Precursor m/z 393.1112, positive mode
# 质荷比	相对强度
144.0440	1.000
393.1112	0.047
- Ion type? [M+H]+
- Formula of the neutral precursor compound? C21H17ClN4O2
- Formula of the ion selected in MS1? C21H18ClN4O2+
- Interpreted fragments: 144.0440 C9H6NO+
- Which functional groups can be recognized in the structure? amide, benzene ring, indole, pyrrolidine, aryl chloride
- Annotated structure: n1oc(C2CCCN2C(=O)c2cccc3[nH]ccc23)nc1-c1cccc(Cl)c1
- Common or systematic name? 4-{2-[3-(3-CHLOROPHENYL)-1,2,4-OXADIAZOL-5-YL]PYRROLIDINE-1-CARBONYL}-1H-INDOLE
- Instrument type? Orbitrap ID-X
- Energy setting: NCE 15%
